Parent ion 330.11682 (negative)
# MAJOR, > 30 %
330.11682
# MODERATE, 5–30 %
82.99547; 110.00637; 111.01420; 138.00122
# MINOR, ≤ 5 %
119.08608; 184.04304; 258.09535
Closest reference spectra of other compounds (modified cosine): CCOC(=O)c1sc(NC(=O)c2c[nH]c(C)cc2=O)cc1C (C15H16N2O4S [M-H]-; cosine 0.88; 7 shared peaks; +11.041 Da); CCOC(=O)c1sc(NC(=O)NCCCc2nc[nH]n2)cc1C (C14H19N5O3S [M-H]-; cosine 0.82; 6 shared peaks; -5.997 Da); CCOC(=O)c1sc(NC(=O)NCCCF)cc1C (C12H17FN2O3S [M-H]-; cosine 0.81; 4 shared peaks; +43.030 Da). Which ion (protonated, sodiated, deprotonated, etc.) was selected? [M-H]-. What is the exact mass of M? 331.1242. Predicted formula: C18H21NO3S. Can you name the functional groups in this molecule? ester, amide, benzene ring, thiophene. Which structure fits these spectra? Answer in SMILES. CCOC(=O)c1sc(NC(=O)Cc2ccc(C)c(C)c2)cc1C. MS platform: Orbitrap ID-X. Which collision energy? merged NCE 20/45/60.
